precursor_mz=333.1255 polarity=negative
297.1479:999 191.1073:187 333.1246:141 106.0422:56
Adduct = [M+Cl]-
Candidate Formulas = C9H20F2N6O3 (-1.3 ppm), C12H19FN6O2 (+2.5 ppm), C19H22O3 (-2.7 ppm), C11H24ClFN4O2 (-3.6 ppm); 13 CHNOPSFCl formulas within 5 ppm
Formula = C19H22O3
Precursor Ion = C19H22ClO3-
Neutral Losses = ClH (hydrogen chloride) to 297.1479
Np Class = Shikimates and Phenylpropanoids; Diarylheptanoids
Smiles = O=C(CCCCc1ccc(O)cc1)CCc1ccc(O)cc1
Name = Acerogenin G
Reported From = Parthenocissus tricuspidata, Curcuma kwangsiensis, Acer maximowiczianum
Instrument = Orbitrap ID-X
Collision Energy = stepped or merged NCE 15/20/60
